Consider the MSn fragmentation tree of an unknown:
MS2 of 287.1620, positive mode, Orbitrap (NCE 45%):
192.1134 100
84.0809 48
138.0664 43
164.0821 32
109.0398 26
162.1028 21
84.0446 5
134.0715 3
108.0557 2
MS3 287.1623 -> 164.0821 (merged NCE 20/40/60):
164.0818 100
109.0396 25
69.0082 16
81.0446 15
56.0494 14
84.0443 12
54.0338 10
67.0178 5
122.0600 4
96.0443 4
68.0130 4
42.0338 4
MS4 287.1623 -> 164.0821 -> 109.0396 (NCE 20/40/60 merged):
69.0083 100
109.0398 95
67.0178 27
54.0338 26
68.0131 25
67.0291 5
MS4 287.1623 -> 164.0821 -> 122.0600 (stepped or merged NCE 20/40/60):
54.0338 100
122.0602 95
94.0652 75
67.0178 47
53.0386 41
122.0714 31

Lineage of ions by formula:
C14H19N6O+ -(C6H9N3)-> C8H10N3O+ -(C3H5N)-> C5H5N2O+
C14H19N6O+ -(C6H9N3)-> C8H10N3O+ -(CH2N2)-> C7H8NO+
Adduct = [M+H]+
Formula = C14H18N6O
Smiles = C1C(Nc2cnccn2)CCCN1c1nc(C)cc(=O)[nH]1
